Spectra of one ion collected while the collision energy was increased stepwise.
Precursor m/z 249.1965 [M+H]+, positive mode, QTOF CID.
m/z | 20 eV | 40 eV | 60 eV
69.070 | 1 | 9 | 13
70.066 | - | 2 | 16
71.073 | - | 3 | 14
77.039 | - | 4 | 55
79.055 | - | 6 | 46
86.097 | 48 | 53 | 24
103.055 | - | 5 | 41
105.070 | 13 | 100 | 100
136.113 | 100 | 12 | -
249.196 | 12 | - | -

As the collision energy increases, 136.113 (C9H14N+) gives way to 105.070 (C8H9+) as the dominant ion.
FRAGMENTS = 136.113 C9H14N+; 105.070 C8H9+; 103.055 C8H7+; 86.097 C5H12N+; 79.055 C6H7+; 77.039 C6H5+; 71.073 C4H9N+; 70.066 C4H8N+
FORMULA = C15H24N2O
SMILES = CN(CCc1ccccc1)C(=O)C(N)C(C)(C)C
